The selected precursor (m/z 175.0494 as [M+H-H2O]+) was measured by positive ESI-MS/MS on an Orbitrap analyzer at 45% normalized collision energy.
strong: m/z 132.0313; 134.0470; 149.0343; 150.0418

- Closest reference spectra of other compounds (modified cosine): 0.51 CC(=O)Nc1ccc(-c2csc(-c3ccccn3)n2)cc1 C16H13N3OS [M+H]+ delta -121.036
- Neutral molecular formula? C9H8N2O3
- Assign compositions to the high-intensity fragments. 150.0418 C7H6N2O2+, 149.0343 C7H5N2O2+, 134.0470 C7H6N2O+, 132.0313 C7H4N2O+
- Which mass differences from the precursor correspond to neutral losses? C2H2 (acetylene) to 149.0343
- Exam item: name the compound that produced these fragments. 7-METHOXYIMIDAZO[1,2-A]PYRIDINE-8-CARBOXYLIC ACID
- Structure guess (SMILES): COc1ccn2ccnc2c1C(=O)O
